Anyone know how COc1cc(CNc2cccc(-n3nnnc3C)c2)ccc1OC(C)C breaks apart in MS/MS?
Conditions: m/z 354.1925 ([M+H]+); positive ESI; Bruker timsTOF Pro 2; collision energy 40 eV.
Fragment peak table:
picco 137.0605: 100 (C8H9O2+)
picco 148.0874: 16
picco 160.0878: 15
picco 122.0369: 13
picco 132.0685: 7
picco 94.0417: 5
picco 133.0712: 4
picco 107.0607: 3
picco 131.0612: 2
